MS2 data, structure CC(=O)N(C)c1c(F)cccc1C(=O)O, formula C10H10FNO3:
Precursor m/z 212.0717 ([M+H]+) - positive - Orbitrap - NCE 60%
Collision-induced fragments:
43.0177:35[C2H3O+] 51.0227:4 53.0384:4 77.0383:12[C6H5+] 95.0490:50[C6H7O+] 96.0368:10[C6H5F+] 96.0443:2 97.0446:28[C6H6F+] 104.0493:26[C7H6N+] 107.0290:11[C7H4F+] 113.0396:4[C6H6FO+] 123.0240:6[C7H4FO+] 124.0556:100[C7H7FN+] 134.0400:20[C8H5FN+] 150.0349:5[C8H5FNO+] 152.0506:93[C8H7FNO+] 184.0038:2
